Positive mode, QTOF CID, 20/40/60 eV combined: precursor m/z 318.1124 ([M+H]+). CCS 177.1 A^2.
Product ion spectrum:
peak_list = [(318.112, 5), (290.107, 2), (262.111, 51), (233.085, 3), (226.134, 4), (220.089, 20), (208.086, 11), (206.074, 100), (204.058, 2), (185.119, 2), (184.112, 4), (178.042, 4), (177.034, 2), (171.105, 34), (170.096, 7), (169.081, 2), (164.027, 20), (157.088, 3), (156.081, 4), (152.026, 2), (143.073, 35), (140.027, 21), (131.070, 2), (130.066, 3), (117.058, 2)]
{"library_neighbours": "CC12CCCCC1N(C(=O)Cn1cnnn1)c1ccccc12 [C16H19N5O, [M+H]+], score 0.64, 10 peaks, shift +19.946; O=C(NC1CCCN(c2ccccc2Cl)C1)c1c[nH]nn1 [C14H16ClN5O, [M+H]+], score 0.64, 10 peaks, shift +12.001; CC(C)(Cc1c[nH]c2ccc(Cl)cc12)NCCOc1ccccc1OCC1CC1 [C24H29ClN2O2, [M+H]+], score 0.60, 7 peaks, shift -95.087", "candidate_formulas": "C11H17FN5O3P (-0.6 ppm), C11H25FNO2PS2 (+0.9 ppm), C15H16ClN5O (+2.5 ppm), C17H16FNO4 (-3.8 ppm); 55 CHNOPSFCl formulas within 10 ppm", "formula": "C15H16ClN5O", "fragments": "220.089 C13H15ClN+; 206.074 C12H13ClN+; 184.112 C13H14N+; 171.105 C12H13N+; 170.096 C12H12N+; 164.027 C9H7ClN+; 143.073 C10H9N+; 140.027 C7H7ClN+", "groups": "amide; benzene ring; aryl chloride", "smiles": "C1CCC2(C1)CN(C(=O)Cn1cnnn1)c1c(Cl)cccc12"}
